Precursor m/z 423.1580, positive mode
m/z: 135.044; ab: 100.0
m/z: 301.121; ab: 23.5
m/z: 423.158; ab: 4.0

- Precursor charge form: [M+H]+
- Molecular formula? C21H19FN6O3
- Translate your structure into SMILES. OCCNc1nc(NCc2ccc3c(c2)OCO3)nc2c1cnn2-c1ccc(F)cc1
- Which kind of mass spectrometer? Orbitrap ID-X
- CE: 30% (normalized)
